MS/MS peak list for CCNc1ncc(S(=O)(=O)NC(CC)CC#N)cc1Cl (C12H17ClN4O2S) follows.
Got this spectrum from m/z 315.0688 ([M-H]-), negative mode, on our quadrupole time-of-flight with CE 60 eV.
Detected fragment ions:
(91.030 : 528)
(115.031 : 128)
(117.047 : 41)
(124.991 : 999)
(125.999 : 541)
(127.007 : 326)
(129.045 : 50)
(130.053 : 61)
(131.062 : 44)
(141.994 : 70)
(177.013 : 71)
(189.962 : 26)
CCS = 172.2
